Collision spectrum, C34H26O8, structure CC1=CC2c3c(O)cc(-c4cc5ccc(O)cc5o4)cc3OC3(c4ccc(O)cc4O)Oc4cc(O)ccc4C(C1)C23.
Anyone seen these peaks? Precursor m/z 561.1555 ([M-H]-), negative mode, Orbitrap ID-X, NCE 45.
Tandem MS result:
ions = [(109.0288,100,"C6H5O2-"),(439.1182,62,"C27H19O6-"),(121.0287,43,"C7H5O2-"),(451.1178,40,"C28H19O6-"),(241.0495,32,"C14H9O4-"),(239.0703,23,"C15H11O3-"),(433.1071,22,"C28H17O5-"),(108.0209,15,"C6H4O2-"),(449.1016,15,"C28H17O6-"),(319.0968,14,"C20H15O4-"),(199.0389,12,"C12H7O3-"),(436.0952,11,"C27H16O6-"),(395.1277,11,"C26H19O4-"),(251.0703,11,"C16H11O3-"),(434.1149,7,"C28H18O5-"),(405.1096,6),(383.1280,5,"C25H19O4-"),(361.1081,5,"C22H17O5-"),(437.1018,5,"C27H17O6-")]
